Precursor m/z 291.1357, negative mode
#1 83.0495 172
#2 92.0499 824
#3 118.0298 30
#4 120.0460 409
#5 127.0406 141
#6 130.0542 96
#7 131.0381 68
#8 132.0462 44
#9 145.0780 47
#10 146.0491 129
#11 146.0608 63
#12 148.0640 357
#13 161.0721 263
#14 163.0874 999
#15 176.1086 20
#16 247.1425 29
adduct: [M-H]-
formula: C15H20N2O4
precursor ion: C15H19N2O4-
fragments: 163.0874 C9H11N2O-; 161.0721 C9H9N2O-; 148.0640 C8H8N2O-; 146.0491 C8H6N2O-; 127.0406 C6H7O3-; 120.0460 C7H6NO-; 92.0499 C6H6N-; 83.0495 C5H7O-
smiles: CN(C)C(=O)c1ccccc1NC(=O)CC(C)(C)C(=O)O
instrument: Bruker timsTOF Pro 2
collision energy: 40 eV
ccs: 166.2
